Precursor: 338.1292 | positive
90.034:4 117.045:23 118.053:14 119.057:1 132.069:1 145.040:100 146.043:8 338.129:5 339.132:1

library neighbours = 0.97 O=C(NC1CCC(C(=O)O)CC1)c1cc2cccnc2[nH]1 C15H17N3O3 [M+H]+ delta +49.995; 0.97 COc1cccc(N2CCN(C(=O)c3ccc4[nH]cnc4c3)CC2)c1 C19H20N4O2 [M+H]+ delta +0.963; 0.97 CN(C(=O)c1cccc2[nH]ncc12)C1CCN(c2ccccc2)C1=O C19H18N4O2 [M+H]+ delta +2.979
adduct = [M+H]+
formula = C14H19N5O3S
fragments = 145.040 C8H5N2O+; 118.053 C7H6N2+; 117.045 C7H5N2+
smiles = CN(C)S(=O)(=O)N1CCN(C(=O)c2ccc3[nH]cnc3c2)CC1
instrument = Bruker timsTOF Pro 2
collision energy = 20/40/60 eV combined
ccs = 183.3
